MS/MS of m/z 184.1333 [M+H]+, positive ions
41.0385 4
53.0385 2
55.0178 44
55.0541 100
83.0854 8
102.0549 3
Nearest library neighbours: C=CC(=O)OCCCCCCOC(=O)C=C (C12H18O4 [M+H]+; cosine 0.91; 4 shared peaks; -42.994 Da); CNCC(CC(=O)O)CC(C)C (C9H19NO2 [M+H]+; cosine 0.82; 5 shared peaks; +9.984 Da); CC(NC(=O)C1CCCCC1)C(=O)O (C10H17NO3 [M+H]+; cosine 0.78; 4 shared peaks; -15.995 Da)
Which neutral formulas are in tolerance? C10H17NO2 (+0.5 ppm)
Formula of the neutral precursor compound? C10H17NO2
Unsaturation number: 3
Compound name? 1-cyclohexylazetidine-3-carboxylic acid
What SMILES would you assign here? O=C(O)C1CN(C2CCCCC2)C1
Instrument: Orbitrap ID-X
CE: NCE 60%
